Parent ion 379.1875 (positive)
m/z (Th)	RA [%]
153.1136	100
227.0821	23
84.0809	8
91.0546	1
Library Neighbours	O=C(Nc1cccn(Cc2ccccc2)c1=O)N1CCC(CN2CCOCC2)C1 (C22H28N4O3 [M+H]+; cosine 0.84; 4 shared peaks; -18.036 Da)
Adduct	[M+H]+
Formula	C20H22N6O2
Precursor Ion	C20H23N6O2+
Fragments	227.0821 C13H11N2O2+, 153.1136 C7H13N4+, 84.0809 C5H10N+
Rdbe	13
Smiles	c1ccccc1Cn1cccc(NC(=O)N2CCC(n3ccnn3)CC2)c1=O
Instrument	Orbitrap ID-X
Collision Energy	15% (normalized)
